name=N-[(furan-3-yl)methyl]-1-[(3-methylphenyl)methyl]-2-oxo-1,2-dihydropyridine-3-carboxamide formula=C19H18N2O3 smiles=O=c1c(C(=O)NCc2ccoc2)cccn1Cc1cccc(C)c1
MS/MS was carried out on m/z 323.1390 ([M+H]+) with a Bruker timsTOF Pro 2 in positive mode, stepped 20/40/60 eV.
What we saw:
strong (>30%): 105.070 [C8H9+] 226.087 [C14H12NO2+]
medium (5-30%): 77.039 [C6H5+] 79.054 [C6H7+] 81.034 [C5H5O+] 103.054 [C8H7+] 323.139 [C19H19N2O3+]
weak (<5%): 185.097
Collision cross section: 181.9
